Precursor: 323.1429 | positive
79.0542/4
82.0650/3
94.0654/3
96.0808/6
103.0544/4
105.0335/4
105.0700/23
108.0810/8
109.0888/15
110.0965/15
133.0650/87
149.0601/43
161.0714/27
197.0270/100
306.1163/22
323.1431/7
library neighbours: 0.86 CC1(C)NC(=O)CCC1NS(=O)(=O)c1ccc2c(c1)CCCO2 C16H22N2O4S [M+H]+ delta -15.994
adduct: [M+H]+
neutral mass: 322.1351
candidate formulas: C9H22N8OS2 (-0.5 ppm), C16H22N2O3S (+1.6 ppm), C21H19FO2 (-4.0 ppm); 45 CHNOPSFCl formulas within 10 ppm
formula: C16H22N2O3S
fragments: 306.1163 C16H20NO3S+; 197.0270 C9H9O3S+; 133.0650 C9H9O+; 109.0888 C7H11N+; 105.0700 C8H9+
neutral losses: H3N (ammonia) to 306.1163
smiles: C1CNCC12CCCN2S(=O)(=O)c1ccc2c(c1)CCCO2
instrument: Bruker timsTOF Pro 2
collision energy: 40 eV
ccs: 177.1
